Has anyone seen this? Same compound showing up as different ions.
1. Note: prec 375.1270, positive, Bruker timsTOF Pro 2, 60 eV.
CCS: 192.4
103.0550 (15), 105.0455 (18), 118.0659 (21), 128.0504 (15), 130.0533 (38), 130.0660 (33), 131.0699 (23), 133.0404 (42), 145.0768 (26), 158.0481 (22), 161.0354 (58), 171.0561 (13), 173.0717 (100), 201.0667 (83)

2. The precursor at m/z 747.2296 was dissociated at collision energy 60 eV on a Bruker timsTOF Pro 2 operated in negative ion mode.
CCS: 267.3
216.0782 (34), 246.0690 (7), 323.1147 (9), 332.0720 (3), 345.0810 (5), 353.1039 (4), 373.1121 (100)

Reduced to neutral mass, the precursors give 374.1197 from 375.1270 as [M+H]+, 374.1184 from 747.2296 as [2M-H]-.
Chemical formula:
C18H16F2N4O3
Product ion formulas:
from the [2M-H]- precursor, 373.1121 C18H15F2N4O3-; 345.0810 C16H11F2N4O3-; 323.1147 C17H15N4O3-; 216.0782 C11H10N3O2-
Identify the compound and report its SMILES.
O=C(NCc1ccc(OC(F)F)cn1)c1ccc2c(c1)[nH]c(=O)n2C1CC1
